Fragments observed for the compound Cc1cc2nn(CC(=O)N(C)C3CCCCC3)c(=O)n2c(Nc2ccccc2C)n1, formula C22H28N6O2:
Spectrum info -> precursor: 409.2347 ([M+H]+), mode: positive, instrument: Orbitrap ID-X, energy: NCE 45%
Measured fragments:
241.108 100
268.119 22
327.157 18
215.129 11
87.055 10
156.044 9
158.060 9
198.102 8
